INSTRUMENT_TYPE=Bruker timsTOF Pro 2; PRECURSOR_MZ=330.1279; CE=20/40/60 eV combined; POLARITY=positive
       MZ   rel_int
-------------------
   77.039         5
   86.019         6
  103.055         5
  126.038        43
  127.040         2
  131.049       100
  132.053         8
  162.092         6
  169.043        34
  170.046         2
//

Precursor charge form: [M+H]+. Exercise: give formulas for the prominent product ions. 169.043 C7H9N2OS+, 131.049 C9H7O+, 126.038 C6H8NS+. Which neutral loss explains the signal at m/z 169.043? C10H11NO. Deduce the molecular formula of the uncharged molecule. C17H19N3O2S. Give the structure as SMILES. Cc1nc(CNC(=O)N(C)Cc2cc3ccccc3o2)sc1C. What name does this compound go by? 3-[(1-benzofuran-2-yl)methyl]-1-[(4,5-dimethyl-1,3-thiazol-2-yl)methyl]-3-methylurea.
